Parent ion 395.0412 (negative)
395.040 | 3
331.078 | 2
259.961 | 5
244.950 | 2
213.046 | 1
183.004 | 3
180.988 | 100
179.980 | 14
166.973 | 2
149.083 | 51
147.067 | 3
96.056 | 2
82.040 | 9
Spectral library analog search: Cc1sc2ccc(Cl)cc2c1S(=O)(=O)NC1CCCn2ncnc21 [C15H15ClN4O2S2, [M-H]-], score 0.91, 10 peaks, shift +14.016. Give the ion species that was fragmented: [M-H]-. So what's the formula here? C16H17ClN4O2S2. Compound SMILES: Cc1nc2n(n1)CCCC2NS(=O)(=O)c1c(C)sc2ccc(Cl)cc12. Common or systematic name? 5-chloro-2-methyl-N-{2-methyl-5H,6H,7H,8H-[1,2,4]triazolo[1,5-a]pyridin-8-yl}-1-benzothiophene-3-sulfonamide. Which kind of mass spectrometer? Bruker timsTOF Pro 2. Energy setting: 40 eV. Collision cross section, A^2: 193.2.
